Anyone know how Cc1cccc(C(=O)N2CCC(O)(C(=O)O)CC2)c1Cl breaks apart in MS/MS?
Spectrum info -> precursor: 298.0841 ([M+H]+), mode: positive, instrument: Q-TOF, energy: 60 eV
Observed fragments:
MEDIUM, 5 to 30%: [89.0392 [C7H5+] 153.0109 [C8H6ClO+] 99.0001 90.0466 [C7H6+]]
TALL, over 30%: [125.0158 [C7H6Cl+]]
